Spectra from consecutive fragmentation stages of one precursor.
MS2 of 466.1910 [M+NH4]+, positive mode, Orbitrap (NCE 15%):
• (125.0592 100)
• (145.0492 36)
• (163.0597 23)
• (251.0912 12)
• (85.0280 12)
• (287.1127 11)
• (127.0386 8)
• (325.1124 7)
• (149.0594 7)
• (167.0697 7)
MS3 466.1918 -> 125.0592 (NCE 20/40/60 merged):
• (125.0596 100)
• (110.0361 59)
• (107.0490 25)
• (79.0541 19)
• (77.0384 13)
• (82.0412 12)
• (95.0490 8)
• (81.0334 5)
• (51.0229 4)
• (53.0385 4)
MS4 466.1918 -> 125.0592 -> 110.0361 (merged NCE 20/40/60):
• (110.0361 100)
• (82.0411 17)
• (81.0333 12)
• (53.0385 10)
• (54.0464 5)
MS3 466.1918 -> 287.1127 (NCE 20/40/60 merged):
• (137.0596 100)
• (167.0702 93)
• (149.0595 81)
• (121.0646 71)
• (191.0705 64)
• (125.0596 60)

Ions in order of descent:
C19H32NO12+ -(C12H23NO10)-> C7H9O2+ -(CH3)-> C6H6O2+
C19H32NO12+ -(C6H13NO5)-> C13H19O7+
1. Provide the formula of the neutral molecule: C19H28O12
2. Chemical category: Organic oxygen compounds > Organooxygen compounds
3. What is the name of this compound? Orcinol gentiobioside
4. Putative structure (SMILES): Cc1cc(O)cc(OC2OC(COC3OC(CO)C(O)C(O)C3O)C(O)C(O)C2O)c1
